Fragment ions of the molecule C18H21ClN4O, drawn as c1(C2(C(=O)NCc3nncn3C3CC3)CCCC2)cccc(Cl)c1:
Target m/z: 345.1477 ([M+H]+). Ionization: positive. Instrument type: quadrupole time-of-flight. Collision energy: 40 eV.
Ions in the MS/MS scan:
Ion m/z, Intensity
125.016, 1.000
139.098, 0.473
179.063, 0.462
110.072, 0.332
122.072, 0.202
67.054, 0.053
70.040, 0.037
CCS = 180.7
